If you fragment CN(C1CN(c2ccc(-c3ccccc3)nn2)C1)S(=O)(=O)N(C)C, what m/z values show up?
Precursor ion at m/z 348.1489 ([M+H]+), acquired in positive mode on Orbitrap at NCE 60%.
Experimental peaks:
57.0573 : 0.10 C3H7N+
58.0651 : 0.32 C3H8N+
108.0113 : 0.05 C2H6NO2S+
115.0542 : 0.06
155.0603 : 0.09 C10H7N2+
184.0871 : 1.00 C11H10N3+
196.0870 : 0.41 C12H10N3+
210.1029 : 0.14 C13H12N3+
